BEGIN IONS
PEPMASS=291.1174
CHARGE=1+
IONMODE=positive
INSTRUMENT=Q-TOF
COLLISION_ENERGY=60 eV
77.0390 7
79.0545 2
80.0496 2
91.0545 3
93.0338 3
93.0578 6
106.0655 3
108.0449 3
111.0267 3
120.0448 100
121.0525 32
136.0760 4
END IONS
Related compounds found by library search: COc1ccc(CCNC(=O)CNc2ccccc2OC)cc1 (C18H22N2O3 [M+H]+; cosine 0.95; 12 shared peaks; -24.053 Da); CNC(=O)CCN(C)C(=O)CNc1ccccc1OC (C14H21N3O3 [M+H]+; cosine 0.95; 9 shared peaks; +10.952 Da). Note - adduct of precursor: [M+H]+. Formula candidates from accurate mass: C13H23O3PS (-1.5 ppm), C15H18N2O2S (+4.2 ppm), C12H22N2O2S2 (-7.4 ppm); 41 CHNOPSFCl formulas within 10 ppm. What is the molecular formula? C15H18N2O2S. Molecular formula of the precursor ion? C15H19N2O2S+. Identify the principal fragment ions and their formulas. 136.0760 C8H10NO+, 121.0525 C7H7NO+, 120.0448 C7H6NO+, 106.0655 C7H8N+, 93.0578 C6H7N+, 77.0390 C6H5+. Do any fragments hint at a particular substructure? 77.0390 = phenyl. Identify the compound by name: 2-[(2-methoxyphenyl)amino]-N-[2-(thiophen-2-yl)ethyl]acetamide. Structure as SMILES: COc1ccccc1NCC(=O)NCCc1cccs1.
